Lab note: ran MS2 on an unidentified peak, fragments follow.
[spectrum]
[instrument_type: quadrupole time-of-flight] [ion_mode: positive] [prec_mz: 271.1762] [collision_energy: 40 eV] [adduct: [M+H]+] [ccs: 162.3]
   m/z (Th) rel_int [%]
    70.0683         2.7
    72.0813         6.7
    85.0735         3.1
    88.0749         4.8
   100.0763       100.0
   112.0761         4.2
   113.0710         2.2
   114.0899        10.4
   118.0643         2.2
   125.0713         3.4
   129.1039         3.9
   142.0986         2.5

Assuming [M+H]+, what neutral mass results? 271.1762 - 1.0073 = 270.1689 Da.
Of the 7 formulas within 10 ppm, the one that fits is C12H22N4O3 (-1.0 ppm, RDBE 4).
Formulas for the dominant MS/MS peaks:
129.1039 C6H13N2O+, loss of C6H10N2O2
125.0713 C6H9N2O+, loss of C6H14N2O2
114.0899 C6H12NO+, loss of C6H11N3O2
112.0761 C6H10NO+, loss of C6H13N3O2
100.0763 C5H10NO+, loss of C7H13N3O2; methylene-morpholinium
88.0749 C4H10NO+, loss of C8H13N3O2
72.0813 C4H10N+, loss of C8H13N3O3
Match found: C12H22N4O3 / CN1CCOC(CNCC(=O)N2CCNC(=O)C2)C1
